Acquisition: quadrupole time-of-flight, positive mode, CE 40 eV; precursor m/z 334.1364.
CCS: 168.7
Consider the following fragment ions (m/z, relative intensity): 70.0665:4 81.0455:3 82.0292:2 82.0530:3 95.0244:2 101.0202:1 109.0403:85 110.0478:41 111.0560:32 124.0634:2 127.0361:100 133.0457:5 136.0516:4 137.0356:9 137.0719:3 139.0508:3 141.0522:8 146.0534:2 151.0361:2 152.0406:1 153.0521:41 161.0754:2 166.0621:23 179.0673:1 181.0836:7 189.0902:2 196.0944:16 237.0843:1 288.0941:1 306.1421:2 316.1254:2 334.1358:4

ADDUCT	[M+H]+
FORMULA	C17H17F2N3O2
SMILES	COc1nccc(C(=O)N2CCCC2Cc2cc(F)ccc2F)n1
